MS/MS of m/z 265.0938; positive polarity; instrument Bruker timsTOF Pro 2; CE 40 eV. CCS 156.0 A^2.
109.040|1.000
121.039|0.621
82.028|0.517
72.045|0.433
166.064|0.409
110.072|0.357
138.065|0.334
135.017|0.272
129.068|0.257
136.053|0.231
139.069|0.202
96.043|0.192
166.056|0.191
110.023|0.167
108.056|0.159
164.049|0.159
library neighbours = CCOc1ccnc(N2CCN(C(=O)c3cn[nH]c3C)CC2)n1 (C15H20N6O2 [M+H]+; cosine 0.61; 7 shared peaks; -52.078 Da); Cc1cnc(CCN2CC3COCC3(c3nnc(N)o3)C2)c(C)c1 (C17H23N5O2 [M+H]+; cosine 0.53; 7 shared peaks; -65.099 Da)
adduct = [M+H]+
formula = C11H12N4O4
smiles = CCNC(=O)C(=O)NCc1nc(-c2ccco2)no1
